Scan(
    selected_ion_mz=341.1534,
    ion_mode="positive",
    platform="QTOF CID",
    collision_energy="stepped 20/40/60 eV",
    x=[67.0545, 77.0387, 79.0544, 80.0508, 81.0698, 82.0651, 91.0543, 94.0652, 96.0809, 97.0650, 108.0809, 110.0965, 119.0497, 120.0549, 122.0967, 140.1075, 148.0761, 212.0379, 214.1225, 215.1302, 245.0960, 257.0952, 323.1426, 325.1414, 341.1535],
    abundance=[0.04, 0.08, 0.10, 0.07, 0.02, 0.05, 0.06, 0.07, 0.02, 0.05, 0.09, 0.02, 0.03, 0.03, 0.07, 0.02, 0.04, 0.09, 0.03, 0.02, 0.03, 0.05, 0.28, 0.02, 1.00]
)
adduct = [M+H]+
neutral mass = 340.1457
formula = C16H24N2O4S
fragments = 323.1426 C16H23N2O3S+; 212.0379 C9H10NO3S+; 108.0809 C7H10N+; 79.0544 C6H7+; 77.0387 C6H5+
neutral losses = H2O (water) to 323.1426
smiles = C1C2C(CO)C2CN1CCOc1ccc(S(=O)(=O)N(C)C)cc1
